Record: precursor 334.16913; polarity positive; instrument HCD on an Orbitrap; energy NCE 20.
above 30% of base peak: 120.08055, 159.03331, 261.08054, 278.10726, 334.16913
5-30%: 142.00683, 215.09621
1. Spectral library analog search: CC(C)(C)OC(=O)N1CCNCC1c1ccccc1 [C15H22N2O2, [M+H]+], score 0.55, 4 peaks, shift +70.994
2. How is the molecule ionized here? [M+H]+
3. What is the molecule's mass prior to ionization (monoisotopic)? 333.1623
4. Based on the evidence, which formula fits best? C16H23N5OS
5. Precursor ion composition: C16H24N5OS+
6. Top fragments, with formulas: 278.10726 C12H16N5OS+, 261.08054 C12H13N4OS+, 215.09621 C8H15N4OS+, 159.03331 C4H7N4OS+, 120.08055 C8H10N+
7. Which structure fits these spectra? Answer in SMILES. Cc1ccc(CNn2cnnc2SCC(=O)NC(C)(C)C)cc1
